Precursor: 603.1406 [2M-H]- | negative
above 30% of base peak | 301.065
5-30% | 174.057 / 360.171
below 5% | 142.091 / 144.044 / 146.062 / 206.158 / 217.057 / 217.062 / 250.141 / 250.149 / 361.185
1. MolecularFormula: C15H14N2O3S
2. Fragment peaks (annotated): 301.065 C15H13N2O3S-; 217.062 C11H9N2O3-; 174.057 C10H8NO2-
3. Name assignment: N-[1-(3-oxo-3,4-dihydro-2H-1,4-benzoxazin-6-yl)ethyl]thiophene-2-carboxamide
4. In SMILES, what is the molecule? s1cccc1C(=O)NC(C)c1ccc2c(c1)NC(=O)CO2
5. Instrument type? Bruker timsTOF Pro 2
6. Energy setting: stepped 20/40/60 eV
7. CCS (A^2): 246.1
